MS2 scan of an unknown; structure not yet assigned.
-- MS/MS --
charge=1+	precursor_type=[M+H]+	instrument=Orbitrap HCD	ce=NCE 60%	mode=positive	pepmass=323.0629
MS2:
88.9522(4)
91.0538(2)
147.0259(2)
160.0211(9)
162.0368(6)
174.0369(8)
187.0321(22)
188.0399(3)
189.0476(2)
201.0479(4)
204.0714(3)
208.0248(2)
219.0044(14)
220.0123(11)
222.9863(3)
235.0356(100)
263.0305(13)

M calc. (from [M+H]+): 323.0629 - 1.0073 = 322.0556 Da
How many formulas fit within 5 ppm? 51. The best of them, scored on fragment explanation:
C13H14N4O2S2 -0.6 ppm, 98%
C7H13F3N4O5S -0.8 ppm, 97%
C9H11FN4O8 -1.5 ppm, 82%
C13H6N8O3 -2.1 ppm, 84%
Tie-break: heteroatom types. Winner C13H14N4O2S2 (-0.6 ppm, RDBE 9); runner-up C7H13F3N4O5S needs more element kinds.
Annotated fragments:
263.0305 C12H11N2OS2+, loss of CH4N2O
235.0356 C11H11N2S2+, loss of C2H4N2O2
220.0123 C10H8N2S2+, loss of C3H7N2O2
219.0044 C10H7N2S2+, loss of C3H8N2O2
187.0321 C10H7N2S+, loss of C3H8N2O2S
174.0369 C10H8NS+, loss of C3H7N3O2S
Fragment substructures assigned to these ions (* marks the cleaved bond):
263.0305 *C(=O)CSc1ncnc2sc3c(c12)CCCC3
235.0356 *CSc1ncnc2sc3c(c12)CCCC3
220.0123 *Sc1ncnc2sc3c(c12)CCCC3
219.0044 *Sc1ncnc2sc3c(c12)CCCC3
The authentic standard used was N-[(5,6,7,8-tetrahydro[1]benzothieno[2,3-d]pyrimidin-4-ylsulfanyl)acetyl]urea, C13H14N4O2S2, SMILES NC(=O)NC(=O)CSc1ncnc2sc3c(c12)CCCC3.
